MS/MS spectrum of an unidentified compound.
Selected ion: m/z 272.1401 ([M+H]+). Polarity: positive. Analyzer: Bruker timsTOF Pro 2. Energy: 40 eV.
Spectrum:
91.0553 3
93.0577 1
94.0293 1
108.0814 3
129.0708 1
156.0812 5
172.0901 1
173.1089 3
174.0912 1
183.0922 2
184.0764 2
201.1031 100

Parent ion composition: C15H18N3O2+. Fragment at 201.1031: C12H13N2O+. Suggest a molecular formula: C15H17N3O2. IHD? 9. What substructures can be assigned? amide; benzene ring. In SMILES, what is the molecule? n1(CCC(N)=O)nc(-c2ccc(C)cc2)c(C)cc1=O. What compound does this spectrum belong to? 3-[4-methyl-3-(4-methylphenyl)-6-oxo-1,6-dihydropyridazin-1-yl]propanamide.
